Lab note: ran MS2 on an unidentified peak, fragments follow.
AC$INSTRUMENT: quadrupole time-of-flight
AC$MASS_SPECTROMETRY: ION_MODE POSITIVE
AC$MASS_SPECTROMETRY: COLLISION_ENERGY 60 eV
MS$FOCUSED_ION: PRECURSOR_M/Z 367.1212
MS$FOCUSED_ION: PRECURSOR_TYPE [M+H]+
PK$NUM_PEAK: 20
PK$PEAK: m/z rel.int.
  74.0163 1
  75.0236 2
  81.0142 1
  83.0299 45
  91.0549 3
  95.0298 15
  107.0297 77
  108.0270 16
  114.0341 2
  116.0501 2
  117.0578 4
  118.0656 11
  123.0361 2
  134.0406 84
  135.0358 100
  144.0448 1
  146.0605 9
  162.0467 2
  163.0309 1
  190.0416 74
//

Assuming [M+H]+, what neutral mass results? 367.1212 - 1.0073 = 366.1139 Da.
Accurate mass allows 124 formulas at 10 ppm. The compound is C19H15FN4O3 (+3.0 ppm, 14 rings plus double bonds).
Subformula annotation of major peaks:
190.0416 C9H5FN3O+, loss of C10H11NO2
146.0605 C9H8NO+, loss of C10H8FN3O2
118.0656 C8H8N+, loss of C11H8FN3O3
95.0298 C6H4F+, loss of C13H12N4O3
Likely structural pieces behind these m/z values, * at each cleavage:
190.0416 *C(=O)c1cnn(-c2ccc(F)cc2)n1
118.0656 *c1ccc2c(c1)CCN2*
95.0298 *c1ccc(F)cc1
Everything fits c1cc(F)ccc1-n1ncc(C(=O)N2CCc3cc(C(=O)OC)ccc32)n1, a C19H15FN4O3 molecule.
